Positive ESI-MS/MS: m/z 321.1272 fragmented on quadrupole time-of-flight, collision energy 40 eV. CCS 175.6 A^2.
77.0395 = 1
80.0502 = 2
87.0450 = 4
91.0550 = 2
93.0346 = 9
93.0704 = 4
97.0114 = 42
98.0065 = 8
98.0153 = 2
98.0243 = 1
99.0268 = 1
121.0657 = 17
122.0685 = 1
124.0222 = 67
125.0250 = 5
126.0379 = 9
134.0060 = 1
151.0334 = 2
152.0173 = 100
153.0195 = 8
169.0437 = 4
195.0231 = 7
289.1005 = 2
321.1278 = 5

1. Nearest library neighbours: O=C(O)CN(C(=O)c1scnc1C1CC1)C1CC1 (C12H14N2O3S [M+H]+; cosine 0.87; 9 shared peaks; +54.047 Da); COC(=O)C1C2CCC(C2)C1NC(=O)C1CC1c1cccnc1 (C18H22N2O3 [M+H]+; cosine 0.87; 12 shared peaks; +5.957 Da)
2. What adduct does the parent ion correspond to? [M+H]+
3. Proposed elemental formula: C16H20N2O3S
4. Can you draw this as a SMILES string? COC(=O)C1C2CCC(C2)C1NC(=O)c1scnc1C1CC1
